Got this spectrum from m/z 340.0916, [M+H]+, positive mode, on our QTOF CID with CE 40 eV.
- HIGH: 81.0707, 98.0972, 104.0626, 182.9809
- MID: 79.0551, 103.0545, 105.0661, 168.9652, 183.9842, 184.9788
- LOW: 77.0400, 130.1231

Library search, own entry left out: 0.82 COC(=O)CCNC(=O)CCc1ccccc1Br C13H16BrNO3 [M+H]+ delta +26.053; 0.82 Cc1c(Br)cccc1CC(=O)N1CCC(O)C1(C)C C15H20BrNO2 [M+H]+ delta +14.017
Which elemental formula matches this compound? C16H22BrNO2
What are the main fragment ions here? 182.9809 C8H8Br+, 168.9652 C7H6Br+, 104.0626 C8H8+, 103.0545 C8H7+, 98.0972 C6H12N+, 81.0707 C6H9+, 79.0551 C6H7+, 77.0400 C6H5+
Propose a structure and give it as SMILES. COCC1(CNC(=O)CCc2ccccc2Br)CCC1
